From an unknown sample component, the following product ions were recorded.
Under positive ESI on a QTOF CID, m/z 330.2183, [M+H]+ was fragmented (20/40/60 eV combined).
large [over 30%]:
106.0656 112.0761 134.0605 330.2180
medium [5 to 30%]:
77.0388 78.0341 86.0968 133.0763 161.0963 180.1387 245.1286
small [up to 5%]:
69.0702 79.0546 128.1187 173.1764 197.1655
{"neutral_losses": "C5H11N (piperidine) to 245.1286", "formula": "C19H27N3O2", "smiles": "CC(C(=O)NC1CCC(C(=O)N2CCCCC2)C1)c1cccnc1"}
